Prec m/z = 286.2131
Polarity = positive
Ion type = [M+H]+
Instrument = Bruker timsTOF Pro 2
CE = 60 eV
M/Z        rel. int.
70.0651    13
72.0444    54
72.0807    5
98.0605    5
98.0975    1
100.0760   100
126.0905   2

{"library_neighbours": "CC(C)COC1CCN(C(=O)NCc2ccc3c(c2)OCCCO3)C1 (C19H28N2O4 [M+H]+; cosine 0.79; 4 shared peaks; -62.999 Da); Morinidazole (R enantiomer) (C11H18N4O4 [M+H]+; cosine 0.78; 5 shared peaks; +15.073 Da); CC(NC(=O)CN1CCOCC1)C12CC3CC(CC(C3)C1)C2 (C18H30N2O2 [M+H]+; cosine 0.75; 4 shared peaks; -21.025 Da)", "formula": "C14H27N3O3", "fragments": "100.0760 C5H10NO+, 98.0605 C5H8NO+, 72.0807 C4H10N+, 72.0444 C3H6NO+, 70.0651 C4H8N+", "diagnostic_ions": "100.0760 = methylene-morpholinium", "smiles": "CCN(CC)C(=O)N1CCOC(CN2CCOCC2)C1"}
